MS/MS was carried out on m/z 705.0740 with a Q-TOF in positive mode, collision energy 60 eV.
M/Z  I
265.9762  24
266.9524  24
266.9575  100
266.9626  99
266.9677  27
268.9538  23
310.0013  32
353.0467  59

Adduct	[2M+H]+
Formula	C14H14BrFN4O
Groups	amide; secondary amine; benzene ring; piperazine; pyrazole; aryl fluoride; aryl bromide
Smiles	c1cc(-n2cc(Br)c(C(=O)N3CCNCC3)n2)ccc1F
